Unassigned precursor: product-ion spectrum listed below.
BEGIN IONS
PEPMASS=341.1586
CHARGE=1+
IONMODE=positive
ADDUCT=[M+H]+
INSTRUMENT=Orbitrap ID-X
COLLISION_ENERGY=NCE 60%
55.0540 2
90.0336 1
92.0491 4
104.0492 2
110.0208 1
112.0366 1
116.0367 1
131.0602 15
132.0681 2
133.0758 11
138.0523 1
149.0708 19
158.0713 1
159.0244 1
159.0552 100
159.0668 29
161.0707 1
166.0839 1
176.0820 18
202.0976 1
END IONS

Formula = C16H19F3N4O
Smiles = Cn1cnc2cc(C(=O)NC3CCN(CC(F)(F)F)CC3)ccc21
